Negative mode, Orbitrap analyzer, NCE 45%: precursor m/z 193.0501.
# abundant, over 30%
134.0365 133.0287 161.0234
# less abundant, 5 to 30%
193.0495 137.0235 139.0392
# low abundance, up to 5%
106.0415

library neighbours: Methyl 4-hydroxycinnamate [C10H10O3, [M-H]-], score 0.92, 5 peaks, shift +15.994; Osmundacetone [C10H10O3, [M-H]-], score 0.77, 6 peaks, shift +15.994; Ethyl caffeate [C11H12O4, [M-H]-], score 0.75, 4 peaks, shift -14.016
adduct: [M-H]-
formula: C10H10O4
precursor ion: C10H9O4-
neutral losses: CH4O (methanol) to 161.0234
rdbe: 6
class: Phenylpropanoids and polyketides > Cinnamic acids and derivatives
np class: Shikimates and Phenylpropanoids > Phenylpropanoids (C6-C3)
smiles: COC(=O)C=Cc1ccc(O)c(O)c1
name: Methyl caffeate
reported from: Actaea racemosa, Phellodendron chinense and 21 more
